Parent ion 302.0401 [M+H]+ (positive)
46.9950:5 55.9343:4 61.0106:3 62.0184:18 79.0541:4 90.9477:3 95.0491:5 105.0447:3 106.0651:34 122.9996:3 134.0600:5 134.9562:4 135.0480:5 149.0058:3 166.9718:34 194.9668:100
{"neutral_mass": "301.0328", "candidate_formulas": "C16H12ClNOS (0.0 ppm), C8H14Cl2FN5S (-0.9 ppm), C6H10ClF2N7OS (+1.4 ppm), C11H9F2N3O3S (-1.5 ppm), C8H16ClN3O3S2 (+2.2 ppm); 27 CHNOPSFCl formulas within 5 ppm", "formula": "C16H12ClNOS", "fragments": "194.9668 C9H4ClOS+, 166.9718 C8H4ClS+, 106.0651 C7H8N+", "groups": "amide; benzene ring; thiophene; aryl chloride", "smiles": "CN(C(=O)c1sc2ccccc2c1Cl)c1ccccc1", "instrument": "Orbitrap ID-X", "collision_energy": "NCE 60"}
